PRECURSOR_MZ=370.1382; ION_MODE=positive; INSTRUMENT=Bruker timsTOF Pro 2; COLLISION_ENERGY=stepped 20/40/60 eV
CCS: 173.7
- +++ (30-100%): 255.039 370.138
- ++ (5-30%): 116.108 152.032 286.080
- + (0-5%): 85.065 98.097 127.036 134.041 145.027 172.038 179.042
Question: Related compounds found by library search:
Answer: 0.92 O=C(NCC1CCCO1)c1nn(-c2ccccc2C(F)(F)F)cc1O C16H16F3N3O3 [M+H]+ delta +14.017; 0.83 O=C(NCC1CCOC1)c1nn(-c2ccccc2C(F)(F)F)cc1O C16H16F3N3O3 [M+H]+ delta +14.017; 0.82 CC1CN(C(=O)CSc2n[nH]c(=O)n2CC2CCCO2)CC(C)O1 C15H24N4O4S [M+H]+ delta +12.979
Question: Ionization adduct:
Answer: [M+H]+
Question: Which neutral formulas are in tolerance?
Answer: C11H23N5O7S (-2.4 ppm), C17H18F3N3O3 (+2.4 ppm), C16H20FN3O6 (-7.3 ppm), C14H27NO6S2 (+8.0 ppm); 92 CHNOPSFCl formulas within 10 ppm
Question: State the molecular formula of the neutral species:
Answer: C17H18F3N3O3
Question: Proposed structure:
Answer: CN(CC1CCCO1)C(=O)c1nn(-c2ccccc2C(F)(F)F)cc1O
